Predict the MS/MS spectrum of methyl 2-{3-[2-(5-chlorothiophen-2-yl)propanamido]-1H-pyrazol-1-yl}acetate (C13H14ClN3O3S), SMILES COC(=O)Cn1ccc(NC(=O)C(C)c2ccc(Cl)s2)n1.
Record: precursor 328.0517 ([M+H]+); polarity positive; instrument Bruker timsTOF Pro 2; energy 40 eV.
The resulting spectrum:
| 96.0560 | 0.35 | (C4H6N3+)
| 109.0108 | 0.18 | (C6H5S+)
| 110.0187 | 0.15 | (C6H6S+)
| 122.0354 | 0.49 | (C5H4N3O+)
| 144.9879 | 1.00 | (C6H6ClS+)
| 156.0770 | 0.05 | (C6H10N3O2+)
| 182.0562 | 0.07 | (C7H8N3O3+)
